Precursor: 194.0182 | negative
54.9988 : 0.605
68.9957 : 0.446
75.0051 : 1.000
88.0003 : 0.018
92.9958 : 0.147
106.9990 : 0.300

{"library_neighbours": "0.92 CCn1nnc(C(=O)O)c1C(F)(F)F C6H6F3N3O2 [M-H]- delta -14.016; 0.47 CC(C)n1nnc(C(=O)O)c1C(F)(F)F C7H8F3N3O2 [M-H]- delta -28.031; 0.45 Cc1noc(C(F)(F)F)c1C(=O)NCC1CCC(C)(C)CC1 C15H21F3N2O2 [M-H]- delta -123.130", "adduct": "[M-H]-", "neutral_mass": "195.0256", "candidate_formulas": "C5H4F3N3O2 (-0.4 ppm), C10H7ClFN (+1.9 ppm), C6H8F2NO2P (-3.1 ppm), C7H8ClF2NO (-4.0 ppm)", "formula": "C5H4F3N3O2", "precursor_ion": "C5H3F3N3O2-", "fragments": "68.9957 CF3-", "groups": "carboxylic acid; trifluoromethyl", "name": "1-methyl-5-(trifluoromethyl)-1H-1,2,3-triazole-4-carboxylic acid", "smiles": "Cn1nnc(C(=O)O)c1C(F)(F)F", "instrument": "Orbitrap ID-X", "collision_energy": "NCE 60"}
